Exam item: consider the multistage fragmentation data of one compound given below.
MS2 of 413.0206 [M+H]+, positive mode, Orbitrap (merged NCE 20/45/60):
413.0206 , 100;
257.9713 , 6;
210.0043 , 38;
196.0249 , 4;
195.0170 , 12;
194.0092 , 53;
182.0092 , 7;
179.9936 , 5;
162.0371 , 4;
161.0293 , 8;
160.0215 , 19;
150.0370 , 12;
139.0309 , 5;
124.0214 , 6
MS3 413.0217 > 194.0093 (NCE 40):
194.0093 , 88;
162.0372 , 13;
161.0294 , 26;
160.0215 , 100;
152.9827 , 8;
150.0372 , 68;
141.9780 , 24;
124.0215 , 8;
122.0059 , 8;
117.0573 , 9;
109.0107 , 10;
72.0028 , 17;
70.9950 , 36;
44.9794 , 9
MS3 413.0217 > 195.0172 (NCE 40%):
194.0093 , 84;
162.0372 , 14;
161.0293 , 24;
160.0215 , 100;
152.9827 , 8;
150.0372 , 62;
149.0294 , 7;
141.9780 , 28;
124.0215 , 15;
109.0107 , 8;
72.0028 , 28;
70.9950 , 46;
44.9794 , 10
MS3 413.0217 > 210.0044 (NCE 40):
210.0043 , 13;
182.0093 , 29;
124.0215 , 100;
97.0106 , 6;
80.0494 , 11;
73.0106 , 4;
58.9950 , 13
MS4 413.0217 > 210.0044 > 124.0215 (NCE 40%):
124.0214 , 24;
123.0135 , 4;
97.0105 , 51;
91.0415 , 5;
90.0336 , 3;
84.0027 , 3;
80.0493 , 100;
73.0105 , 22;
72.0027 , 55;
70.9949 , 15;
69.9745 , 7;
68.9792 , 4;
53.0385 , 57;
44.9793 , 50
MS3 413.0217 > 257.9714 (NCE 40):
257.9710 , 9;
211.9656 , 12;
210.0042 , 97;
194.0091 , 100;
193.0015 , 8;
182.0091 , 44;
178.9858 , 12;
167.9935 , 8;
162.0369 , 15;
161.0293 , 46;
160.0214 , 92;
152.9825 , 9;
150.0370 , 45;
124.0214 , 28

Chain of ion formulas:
C17H18ClN2O2S3+ -(C8H10ClNO2S)-> C9H8NS2+
C17H18ClN2O2S3+ -(C8H9ClNO2S)-> C9H9NS2+
C17H18ClN2O2S3+ -(C8H10ClN)-> C9H8NO2S3+
So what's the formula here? C17H17ClN2O2S3
Propose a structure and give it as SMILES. Cc1csc(-c2cc(S(=O)(=O)NCCc3ccc(Cl)cc3)c(C)s2)n1
